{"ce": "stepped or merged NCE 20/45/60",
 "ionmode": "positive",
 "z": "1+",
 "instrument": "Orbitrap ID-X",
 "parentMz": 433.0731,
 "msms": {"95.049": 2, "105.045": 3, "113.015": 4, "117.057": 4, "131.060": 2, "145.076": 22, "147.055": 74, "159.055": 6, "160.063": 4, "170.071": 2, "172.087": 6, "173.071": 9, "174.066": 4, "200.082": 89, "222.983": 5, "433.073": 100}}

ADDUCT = [M+H]+
FORMULA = C19H17ClN4O4S
SMILES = c1cc(-c2ccncc2)nn(C2CN(S(=O)(=O)c3cc(Cl)ccc3OC)C2)c1=O
